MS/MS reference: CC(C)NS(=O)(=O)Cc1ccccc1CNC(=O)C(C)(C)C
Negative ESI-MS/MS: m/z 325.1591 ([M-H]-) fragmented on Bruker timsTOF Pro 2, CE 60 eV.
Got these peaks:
**Intense (> 30 %)** 63.964 [O2S-], 64.971 [HO2S-]
**Moderate (5–30 %)** 105.997 [C2H4NO2S-], 122.029 [C3H8NO2S-]
**Faint (≤ 5 %)** 100.076 [C5H10NO-], 116.054
Ion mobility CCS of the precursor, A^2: 175.3
